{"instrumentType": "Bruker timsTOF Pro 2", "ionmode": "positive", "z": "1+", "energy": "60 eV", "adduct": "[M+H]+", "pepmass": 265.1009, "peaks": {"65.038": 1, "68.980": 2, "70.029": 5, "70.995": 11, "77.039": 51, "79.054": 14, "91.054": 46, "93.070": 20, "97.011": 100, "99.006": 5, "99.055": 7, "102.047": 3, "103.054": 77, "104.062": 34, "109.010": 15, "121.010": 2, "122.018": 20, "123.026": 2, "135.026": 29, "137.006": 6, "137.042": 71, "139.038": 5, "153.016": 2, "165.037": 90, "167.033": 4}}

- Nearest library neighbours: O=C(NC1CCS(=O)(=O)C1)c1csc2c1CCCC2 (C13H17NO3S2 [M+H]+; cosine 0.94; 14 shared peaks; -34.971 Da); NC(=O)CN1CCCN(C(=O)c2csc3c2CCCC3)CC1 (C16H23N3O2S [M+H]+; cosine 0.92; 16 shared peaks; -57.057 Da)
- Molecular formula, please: C13H16N2O2S
- Resolved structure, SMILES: O=C1CN(C(=O)c2csc3c2CCCC3)CCN1
